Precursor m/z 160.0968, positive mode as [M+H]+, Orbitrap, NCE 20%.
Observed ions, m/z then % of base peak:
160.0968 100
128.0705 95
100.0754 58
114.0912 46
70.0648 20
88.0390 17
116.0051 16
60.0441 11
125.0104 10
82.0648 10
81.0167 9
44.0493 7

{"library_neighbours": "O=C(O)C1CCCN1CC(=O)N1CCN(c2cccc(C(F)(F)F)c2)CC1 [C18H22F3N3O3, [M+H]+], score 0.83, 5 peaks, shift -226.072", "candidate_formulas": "C7H13NO3 (-0.1 ppm)", "formula": "C7H13NO3", "fragments": "128.0705 C6H10NO2+, 114.0912 C6H12NO+, 100.0754 C5H10NO+, 88.0390 C3H6NO2+, 70.0648 C4H8N+", "smiles": "COC1(C)CN(CC(=O)O)C1"}
